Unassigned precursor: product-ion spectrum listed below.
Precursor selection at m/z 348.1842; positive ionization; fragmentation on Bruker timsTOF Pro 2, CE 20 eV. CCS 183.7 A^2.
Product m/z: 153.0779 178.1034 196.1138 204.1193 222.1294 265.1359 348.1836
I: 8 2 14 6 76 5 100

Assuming [M+H]+, what neutral mass results? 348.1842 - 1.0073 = 347.1769 Da.
37 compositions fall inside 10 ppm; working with C17H22FN5O2 (+3.4 ppm; RDBE 9).
Main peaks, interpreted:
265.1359 C14H18FN2O2+, loss of C3H5N3
222.1294 C13H17FNO+, loss of C4H6N4O
204.1193 C13H15FN+, loss of C4H8N4O2
196.1138 C11H15FNO+, loss of C6H8N4O
The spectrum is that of 1-{1-[5-fluoro-2-(4-hydroxypiperidin-1-yl)phenyl]ethyl}-3-(1H-pyrazol-4-yl)urea, C17H22FN5O2, SMILES C1(O)CCN(c2ccc(F)cc2C(C)NC(=O)Nc2cn[nH]c2)CC1.
